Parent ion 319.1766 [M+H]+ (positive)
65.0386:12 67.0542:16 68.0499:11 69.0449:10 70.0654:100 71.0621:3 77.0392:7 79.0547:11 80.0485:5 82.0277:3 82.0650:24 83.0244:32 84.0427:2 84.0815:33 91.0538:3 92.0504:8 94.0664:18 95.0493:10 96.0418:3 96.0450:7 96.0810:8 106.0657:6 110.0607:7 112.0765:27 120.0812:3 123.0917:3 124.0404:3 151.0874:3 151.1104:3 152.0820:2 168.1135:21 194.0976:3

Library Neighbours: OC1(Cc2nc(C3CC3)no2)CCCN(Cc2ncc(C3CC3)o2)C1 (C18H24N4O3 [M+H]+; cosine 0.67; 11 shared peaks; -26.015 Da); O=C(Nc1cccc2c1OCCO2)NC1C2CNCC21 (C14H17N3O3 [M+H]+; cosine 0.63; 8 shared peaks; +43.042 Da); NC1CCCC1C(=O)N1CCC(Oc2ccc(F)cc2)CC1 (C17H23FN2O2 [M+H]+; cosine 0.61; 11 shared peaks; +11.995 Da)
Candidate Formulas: C16H22N4O3 (+0.4 ppm), C13H26ClF3N2O (+2.4 ppm), C12H26F3N2O2P (+2.9 ppm), C14H19FN8 (-7.4 ppm); 23 CHNOPSFCl formulas within 10 ppm
Formula: C16H22N4O3
Fragments: 112.0765 C6H10NO+, 84.0815 C5H10N+, 83.0244 C3H3N2O+, 82.0650 C5H8N+, 70.0654 C4H8N+
Diagnostic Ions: 84.0815 = tetrahydropyridinium (piperidine type), 70.0654 = pyrrolinium (proline/pyrrolidine immonium)
Smiles: Cc1noc(C2CCN(C(=O)C3CC(=O)N(C4CC4)C3)CC2)n1
Instrument: Bruker timsTOF Pro 2
Collision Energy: 60 eV
Ccs: 166.9
